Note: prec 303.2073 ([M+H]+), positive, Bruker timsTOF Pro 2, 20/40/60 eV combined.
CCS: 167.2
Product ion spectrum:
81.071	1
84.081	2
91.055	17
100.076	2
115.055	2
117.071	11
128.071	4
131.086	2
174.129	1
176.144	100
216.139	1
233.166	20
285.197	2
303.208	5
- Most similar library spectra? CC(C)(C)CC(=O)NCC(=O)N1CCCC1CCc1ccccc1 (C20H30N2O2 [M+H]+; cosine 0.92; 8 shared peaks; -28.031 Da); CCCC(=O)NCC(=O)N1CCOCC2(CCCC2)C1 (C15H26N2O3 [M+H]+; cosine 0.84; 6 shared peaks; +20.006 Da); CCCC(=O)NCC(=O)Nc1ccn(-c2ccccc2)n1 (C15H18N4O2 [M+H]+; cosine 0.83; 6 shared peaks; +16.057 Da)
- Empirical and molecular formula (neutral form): C18H26N2O2
- Which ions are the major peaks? 233.166 C14H21N2O+, 176.144 C12H18N+, 128.071 C6H10NO2+, 117.071 C9H9+, 91.055 C7H7+
- Structural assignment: C(CC)C(=O)NCC(=O)N1CCCCC1Cc1ccccc1
- Molecule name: N-[2-(2-benzylpiperidin-1-yl)-2-oxoethyl]butanamide
